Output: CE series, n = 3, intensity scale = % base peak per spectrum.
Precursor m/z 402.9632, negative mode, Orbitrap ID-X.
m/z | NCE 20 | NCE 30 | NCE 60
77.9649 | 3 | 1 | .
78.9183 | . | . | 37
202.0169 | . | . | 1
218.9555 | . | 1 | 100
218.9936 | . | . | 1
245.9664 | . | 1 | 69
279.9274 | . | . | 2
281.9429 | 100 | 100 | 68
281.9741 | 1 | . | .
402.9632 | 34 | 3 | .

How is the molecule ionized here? [M-H]-
Formula: C13H14BrClN4O2S
Suggested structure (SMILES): CCCNS(=O)(=O)Nc1ncnc(Cl)c1-c1ccc(Br)cc1
